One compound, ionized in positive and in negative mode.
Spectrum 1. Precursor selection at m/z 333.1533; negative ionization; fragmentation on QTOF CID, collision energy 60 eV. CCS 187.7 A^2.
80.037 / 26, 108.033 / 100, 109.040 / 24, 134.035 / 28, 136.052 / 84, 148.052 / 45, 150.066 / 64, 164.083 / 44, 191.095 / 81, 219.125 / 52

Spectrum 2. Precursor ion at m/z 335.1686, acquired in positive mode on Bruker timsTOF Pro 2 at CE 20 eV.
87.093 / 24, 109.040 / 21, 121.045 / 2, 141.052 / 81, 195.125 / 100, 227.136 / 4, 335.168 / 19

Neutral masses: 334.1606 from 333.1533 as [M-H]-, 334.1613 from 335.1686 as [M+H]+.
Identify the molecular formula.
C17H20F2N4O
Interpreted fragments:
from the [M-H]- precursor, 219.125 C11H15N4O-, 191.095 C9H11N4O-, 150.066 C7H8N3O-, 136.052 C6H6N3O-, 108.033 C5H4N2O-
Can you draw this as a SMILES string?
Cc1[nH]ncc1C(=O)N1CCN(C(C)c2ccc(F)cc2F)CC1
